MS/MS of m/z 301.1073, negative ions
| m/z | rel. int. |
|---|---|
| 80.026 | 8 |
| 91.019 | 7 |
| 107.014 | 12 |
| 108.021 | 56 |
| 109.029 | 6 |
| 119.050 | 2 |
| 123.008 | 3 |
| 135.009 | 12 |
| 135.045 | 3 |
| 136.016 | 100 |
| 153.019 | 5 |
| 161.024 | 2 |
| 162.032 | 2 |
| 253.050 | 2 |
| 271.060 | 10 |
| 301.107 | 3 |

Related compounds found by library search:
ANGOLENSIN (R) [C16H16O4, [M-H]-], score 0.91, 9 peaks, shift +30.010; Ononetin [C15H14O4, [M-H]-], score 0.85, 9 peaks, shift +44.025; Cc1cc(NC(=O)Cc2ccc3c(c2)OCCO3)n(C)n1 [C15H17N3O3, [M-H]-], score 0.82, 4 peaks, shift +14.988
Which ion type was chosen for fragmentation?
[M-H]-
Proposed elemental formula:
C17H18O5
Assign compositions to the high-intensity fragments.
271.060 C15H11O5-; 136.016 C7H4O3-; 135.009 C7H3O3-; 108.021 C6H4O2-; 107.014 C6H3O2-
Which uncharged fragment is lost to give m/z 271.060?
C2H6
Hydrogen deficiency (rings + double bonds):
9
Ontology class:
Phenylpropanoids and polyketides / Alpha-methyldeoxybenzoin flavonoids
Candidate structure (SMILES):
c1cc(C(=O)C(C)c2cc(OC)cc(OC)c2)c(O)cc1O
Which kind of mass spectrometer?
Orbitrap ID-X
Collision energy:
NCE 45%
